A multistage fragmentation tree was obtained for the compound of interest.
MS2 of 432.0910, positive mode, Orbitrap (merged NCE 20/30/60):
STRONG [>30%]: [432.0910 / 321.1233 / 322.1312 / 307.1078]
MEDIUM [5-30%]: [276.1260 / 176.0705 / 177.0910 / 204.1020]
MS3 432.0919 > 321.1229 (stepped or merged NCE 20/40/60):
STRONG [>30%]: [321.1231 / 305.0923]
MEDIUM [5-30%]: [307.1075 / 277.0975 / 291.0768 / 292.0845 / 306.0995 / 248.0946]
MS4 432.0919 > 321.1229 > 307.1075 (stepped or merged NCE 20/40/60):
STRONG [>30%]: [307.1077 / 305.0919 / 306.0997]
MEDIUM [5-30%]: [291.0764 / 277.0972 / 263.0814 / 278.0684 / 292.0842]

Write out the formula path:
C20H23BrN3O3+ -(CH6BrN)-> C19H17N2O3+ -(CH2)-> C18H15N2O3+
adduct	[M+H]+
formula	C20H22BrN3O3
name	(R)-1-(4-Bromophenyl)-7,8-dimethoxy-N,4-dimethyl-4,5-dihydro-3H-benzo[d][1,2]diazepine-3-carboxamide
smiles	C1(c2ccc(Br)cc2)=NN(C(=O)NC)C(C)Cc2cc(OC)c(OC)cc21
